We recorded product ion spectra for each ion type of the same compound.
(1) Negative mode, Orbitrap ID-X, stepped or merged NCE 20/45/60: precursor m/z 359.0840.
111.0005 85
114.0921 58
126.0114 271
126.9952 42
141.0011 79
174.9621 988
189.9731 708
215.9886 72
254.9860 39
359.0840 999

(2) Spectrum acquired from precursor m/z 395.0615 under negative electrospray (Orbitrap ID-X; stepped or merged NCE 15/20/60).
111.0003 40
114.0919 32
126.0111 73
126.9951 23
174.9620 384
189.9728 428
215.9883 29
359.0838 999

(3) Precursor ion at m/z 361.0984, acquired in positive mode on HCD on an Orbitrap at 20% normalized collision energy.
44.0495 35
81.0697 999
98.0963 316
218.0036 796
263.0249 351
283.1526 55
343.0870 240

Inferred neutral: 360.0913 from 359.0840 as [M-H]-; 360.0921 from 395.0615 as [M+Cl]-; 360.0911 from 361.0984 as [M+H]+
Formula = C15H21ClN2O4S
Fragments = from the [M+H]+ precursor, 343.0870 C15H20ClN2O3S+; 263.0249 C9H12ClN2O3S+; 218.0036 C8H9ClNO2S+; 98.0963 C6H12N+; 81.0697 C6H9+
Smiles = N(CC1(O)CCCC1)C(=O)C(C)NS(=O)(=O)c1ccc(Cl)cc1
